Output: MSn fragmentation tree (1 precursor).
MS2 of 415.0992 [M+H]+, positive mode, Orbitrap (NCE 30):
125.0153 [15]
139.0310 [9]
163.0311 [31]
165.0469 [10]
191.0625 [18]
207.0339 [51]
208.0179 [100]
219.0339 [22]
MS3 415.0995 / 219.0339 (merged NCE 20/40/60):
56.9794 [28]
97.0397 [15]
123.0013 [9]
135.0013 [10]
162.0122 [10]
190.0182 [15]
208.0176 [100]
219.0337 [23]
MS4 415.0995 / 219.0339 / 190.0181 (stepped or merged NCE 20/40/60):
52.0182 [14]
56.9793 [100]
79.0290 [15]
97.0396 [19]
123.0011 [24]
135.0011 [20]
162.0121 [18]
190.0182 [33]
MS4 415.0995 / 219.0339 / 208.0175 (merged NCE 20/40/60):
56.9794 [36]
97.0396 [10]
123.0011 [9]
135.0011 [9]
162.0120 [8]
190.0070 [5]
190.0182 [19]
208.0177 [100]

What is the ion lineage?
C20H20ClN4O2S+, minus C11H13ClO gives C9H7N4OS+, minus HN2 gives C9H6N2OS+
Top-ranked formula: C20H19ClN4O2S. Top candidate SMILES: O=C(NCC1(c2cccc(Cl)c2)CCOCC1)c1csc(-c2cnccn2)n1.
